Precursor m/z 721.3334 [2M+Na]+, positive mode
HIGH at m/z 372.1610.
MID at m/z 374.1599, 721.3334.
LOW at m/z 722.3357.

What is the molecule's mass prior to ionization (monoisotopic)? 349.1712. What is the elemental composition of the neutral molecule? C19H27NO3S. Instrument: Bruker timsTOF Pro 2. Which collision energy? 20 eV. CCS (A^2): 289.9.
